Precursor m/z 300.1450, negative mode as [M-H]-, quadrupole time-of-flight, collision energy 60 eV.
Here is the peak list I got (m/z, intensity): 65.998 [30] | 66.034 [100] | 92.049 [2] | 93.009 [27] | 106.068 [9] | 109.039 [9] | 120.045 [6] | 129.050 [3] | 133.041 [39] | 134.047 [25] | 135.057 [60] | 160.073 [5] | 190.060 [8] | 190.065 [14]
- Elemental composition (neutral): C15H19N5O2
- Propose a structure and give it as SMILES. CC1(C2CCN(C(=O)c3cc(=O)[nH]c(C4CC4)n3)CC2)N=N1
